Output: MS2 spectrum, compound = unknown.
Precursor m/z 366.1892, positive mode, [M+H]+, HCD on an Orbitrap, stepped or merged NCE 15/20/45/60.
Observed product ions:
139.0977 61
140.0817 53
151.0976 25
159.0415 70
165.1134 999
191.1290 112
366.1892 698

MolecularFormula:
C18H22F3N5
Structure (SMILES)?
CN(C)c1ccnc(N2CCN(Cc3ccccc3C(F)(F)F)CC2)n1
